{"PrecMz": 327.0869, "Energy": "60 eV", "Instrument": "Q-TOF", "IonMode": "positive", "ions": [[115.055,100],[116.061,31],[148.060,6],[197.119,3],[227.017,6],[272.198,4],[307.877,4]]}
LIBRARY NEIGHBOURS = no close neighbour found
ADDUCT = [M+Na]+
CANDIDATE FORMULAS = C16H17ClN2O2 (-0.6 ppm), C8H19Cl2FN6O (-1.5 ppm), C14H13FN4O3 (+1.7 ppm), C10H12N10S (+3.2 ppm), C22H12N2 (-7.8 ppm); 54 CHNOPSFCl formulas within 10 ppm
FORMULA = C16H17ClN2O2
RDBE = 9
SMILES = CC(C)c1cc(C(=O)NC2CCc3cc(Cl)ccc32)no1
